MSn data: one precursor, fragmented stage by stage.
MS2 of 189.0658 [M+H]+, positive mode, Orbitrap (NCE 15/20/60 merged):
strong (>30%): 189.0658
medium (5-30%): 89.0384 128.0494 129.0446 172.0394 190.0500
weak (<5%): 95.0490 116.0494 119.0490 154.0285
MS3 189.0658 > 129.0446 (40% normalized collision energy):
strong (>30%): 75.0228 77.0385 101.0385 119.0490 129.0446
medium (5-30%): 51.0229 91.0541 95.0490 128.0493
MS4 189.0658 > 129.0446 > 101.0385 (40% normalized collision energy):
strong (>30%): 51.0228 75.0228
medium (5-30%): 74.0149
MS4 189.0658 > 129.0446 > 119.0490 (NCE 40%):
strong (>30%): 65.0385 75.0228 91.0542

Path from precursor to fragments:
C10H9N2O2+ -(C2H4O2)-> C8H5N2+ -(N2)-> C8H5+
FORMULA: C10H8N2O2
SMILES: Nc1nccc2cc(C(=O)O)ccc12
